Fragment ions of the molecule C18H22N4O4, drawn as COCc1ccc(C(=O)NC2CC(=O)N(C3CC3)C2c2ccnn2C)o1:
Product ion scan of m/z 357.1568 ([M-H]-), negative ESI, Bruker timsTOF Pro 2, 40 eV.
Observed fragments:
intense | 111.0452,202.0985
moderate | 136.0412,154.0515,161.0591,162.0668,174.0677,187.0748,206.0444,217.1098
faint | 65.9994,118.0301,132.0571,146.0725,159.0444,176.0352
